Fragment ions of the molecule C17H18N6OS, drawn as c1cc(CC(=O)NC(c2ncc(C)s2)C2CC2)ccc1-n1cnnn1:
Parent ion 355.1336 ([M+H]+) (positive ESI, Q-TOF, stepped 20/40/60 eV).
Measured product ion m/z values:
+++, over 30% | 152.0534 [C8H10NS+]; 150.0375 [C8H8NS+]; 137.0298 [C7H7NS+]
++, 5 to 30% | 112.0220 [C5H6NS+]
+, up to 5% | 136.0220 [C7H6NS+]; 131.0607; 119.0730; 118.0654 [C8H8N+]
Ion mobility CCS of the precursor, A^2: 189.6
